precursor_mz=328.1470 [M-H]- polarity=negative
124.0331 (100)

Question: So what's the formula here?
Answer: C18H20FN3O2
Question: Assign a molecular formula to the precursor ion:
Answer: C18H19FN3O2-
Question: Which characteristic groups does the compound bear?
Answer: amide, methoxy, benzene ring, pyrimidine, aryl fluoride
Question: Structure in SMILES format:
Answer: COc1ccc(F)cc1CC(=O)NC1CCCc2nc(C)ncc21
Question: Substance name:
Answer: 2-(5-fluoro-2-methoxyphenyl)-N-(2-methyl-5,6,7,8-tetrahydroquinazolin-5-yl)acetamide
Question: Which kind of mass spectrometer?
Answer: Bruker timsTOF Pro 2
Question: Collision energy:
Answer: 40 eV
Question: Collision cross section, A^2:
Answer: 178.9
